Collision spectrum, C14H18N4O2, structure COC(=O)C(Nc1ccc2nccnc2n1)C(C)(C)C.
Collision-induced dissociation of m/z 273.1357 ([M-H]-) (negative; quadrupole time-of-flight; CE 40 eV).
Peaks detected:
	79.0304; 47
	130.0416; 967
	131.0571; 34
	132.0595; 41
	143.0114; 30
	143.0368; 175
	156.0435; 879
	158.0698; 35
	184.0403; 224
	185.0472; 999
	198.0919; 32
	201.0385; 43
	213.1153; 29
	216.0637; 149
	225.0767; 35
	226.0857; 91
	241.1089; 171
